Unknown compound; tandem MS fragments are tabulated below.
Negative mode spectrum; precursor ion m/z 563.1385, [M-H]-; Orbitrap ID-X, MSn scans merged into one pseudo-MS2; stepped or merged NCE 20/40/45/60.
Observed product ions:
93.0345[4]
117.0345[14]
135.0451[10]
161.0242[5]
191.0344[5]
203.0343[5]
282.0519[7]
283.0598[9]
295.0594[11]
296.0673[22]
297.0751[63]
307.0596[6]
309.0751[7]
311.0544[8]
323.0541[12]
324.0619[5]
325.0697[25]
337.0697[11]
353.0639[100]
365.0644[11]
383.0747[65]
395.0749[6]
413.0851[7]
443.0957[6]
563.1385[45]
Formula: C26H28O14
Smiles: O=c1cc(-c2ccc(O)cc2)oc2c(C3OC(CO)C(O)C(O)C3O)c(O)c(C3OCC(O)C(O)C3O)c(O)c12
Name: Corymboside
Reported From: Passiflora incarnata, Vicia faba, Vitex polygama, Trigonella foenum-graecum and 36 more
